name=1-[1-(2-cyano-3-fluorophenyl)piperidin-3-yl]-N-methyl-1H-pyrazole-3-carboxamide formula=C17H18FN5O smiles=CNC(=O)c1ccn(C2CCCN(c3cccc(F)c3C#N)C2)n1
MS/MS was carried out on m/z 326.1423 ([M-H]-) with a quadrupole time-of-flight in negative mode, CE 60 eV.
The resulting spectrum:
strong (>30%): 67.031 115.030 [C7H3N2-] 135.036 [C7H4FN2-]
medium (5-30%): 94.066
weak (<5%): 64.020 [C4H2N-] 88.019 [C6H2N-] 113.015 [C7HN2-] 124.054 [C5H6N3O-]
CCS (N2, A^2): 175.2
